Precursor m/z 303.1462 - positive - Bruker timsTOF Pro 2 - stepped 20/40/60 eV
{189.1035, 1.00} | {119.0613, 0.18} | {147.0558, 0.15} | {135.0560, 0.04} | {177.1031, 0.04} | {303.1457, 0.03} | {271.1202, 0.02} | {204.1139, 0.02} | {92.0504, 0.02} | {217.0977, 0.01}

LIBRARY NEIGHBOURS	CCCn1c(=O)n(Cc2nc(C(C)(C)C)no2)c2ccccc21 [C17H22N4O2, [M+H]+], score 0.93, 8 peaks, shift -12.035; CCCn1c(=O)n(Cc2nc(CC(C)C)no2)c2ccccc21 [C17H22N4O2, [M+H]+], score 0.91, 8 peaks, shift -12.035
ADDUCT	[M+H]+
NEUTRAL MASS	302.1379
FORMULA	C15H18N4O3
FRAGMENTS	189.1035 C11H13N2O+, 147.0558 C8H7N2O+, 119.0613 C7H7N2+
GROUPS	methoxy, benzene ring, imidazole
SMILES	CCCn1c(=O)n(Cc2nc(COC)no2)c2ccccc21
